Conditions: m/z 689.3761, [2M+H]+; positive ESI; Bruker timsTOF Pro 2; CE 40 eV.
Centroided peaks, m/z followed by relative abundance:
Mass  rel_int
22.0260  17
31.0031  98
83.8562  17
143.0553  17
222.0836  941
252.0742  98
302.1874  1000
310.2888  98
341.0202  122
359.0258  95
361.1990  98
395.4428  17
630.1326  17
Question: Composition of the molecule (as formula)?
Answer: C18H24N4O3
Question: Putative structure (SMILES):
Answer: NC(=O)Nc1cccc(CNC(=O)C2CCCN(C(=O)C3CC3)C2)c1
